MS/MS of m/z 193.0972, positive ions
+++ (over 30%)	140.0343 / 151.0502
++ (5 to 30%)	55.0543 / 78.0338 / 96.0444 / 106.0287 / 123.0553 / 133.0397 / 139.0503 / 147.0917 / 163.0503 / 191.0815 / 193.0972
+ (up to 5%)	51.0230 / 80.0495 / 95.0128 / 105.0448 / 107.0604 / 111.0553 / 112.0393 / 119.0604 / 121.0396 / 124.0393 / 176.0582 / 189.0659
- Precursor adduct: [M+H]+
- Which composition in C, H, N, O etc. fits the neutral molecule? C10H12N2O2
- Formula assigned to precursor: C10H13N2O2+
- Formula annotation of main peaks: 163.0503 C8H7N2O2+; 151.0502 C7H7N2O2+; 147.0917 C9H11N2+; 133.0397 C7H5N2O+; 123.0553 C6H7N2O+; 106.0287 C6H4NO+; 78.0338 C5H4N+; 55.0543 C4H7+
- List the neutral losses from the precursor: CH2O2 (formic acid (or H2O + CO)) to 147.0917
- SMILES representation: O=C(O)c1ccc(N2CCCC2)nc1
- MS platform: Orbitrap ID-X
- Collision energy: NCE 60
